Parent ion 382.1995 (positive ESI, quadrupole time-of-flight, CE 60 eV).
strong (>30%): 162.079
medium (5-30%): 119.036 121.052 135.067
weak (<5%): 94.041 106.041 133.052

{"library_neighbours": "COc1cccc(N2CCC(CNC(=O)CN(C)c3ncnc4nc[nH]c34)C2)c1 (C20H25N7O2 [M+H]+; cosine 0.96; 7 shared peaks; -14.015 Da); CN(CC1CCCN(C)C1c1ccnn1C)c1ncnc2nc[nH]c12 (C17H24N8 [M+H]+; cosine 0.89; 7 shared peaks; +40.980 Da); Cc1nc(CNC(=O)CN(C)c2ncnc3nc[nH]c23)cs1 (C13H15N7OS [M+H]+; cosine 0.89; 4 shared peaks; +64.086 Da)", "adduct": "[M+H]+", "candidate_formulas": "C19H23N7O2 (+2.4 ppm), C15H28FN3O7 (+2.9 ppm), C12H28FN9S2 (+7.6 ppm); 57 CHNOPSFCl formulas within 10 ppm", "formula": "C19H23N7O2", "fragments": "162.079 C7H8N5+, 121.052 C5H5N4+, 119.036 C5H3N4+", "rdbe": "12", "name": "N-[1-(2-methoxyphenyl)pyrrolidin-3-yl]-2-[methyl(7H-purin-6-yl)amino]acetamide", "smiles": "COc1ccccc1N1CCC(NC(=O)CN(C)c2ncnc3nc[nH]c23)C1"}
